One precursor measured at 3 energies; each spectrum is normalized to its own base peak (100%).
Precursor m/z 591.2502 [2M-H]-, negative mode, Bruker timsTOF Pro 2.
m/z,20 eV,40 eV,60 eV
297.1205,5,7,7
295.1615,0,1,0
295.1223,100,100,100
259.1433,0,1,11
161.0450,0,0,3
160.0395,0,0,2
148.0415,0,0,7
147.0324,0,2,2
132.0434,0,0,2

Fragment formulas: 295.1223 C15H20ClN2O2-; 259.1433 C15H19N2O2-. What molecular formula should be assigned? C15H21ClN2O2. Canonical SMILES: O=C(NCCN1CCCCCC1)c1cc(O)ccc1Cl. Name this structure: N-[2-(azepan-1-yl)ethyl]-2-chloro-5-hydroxybenzamide.
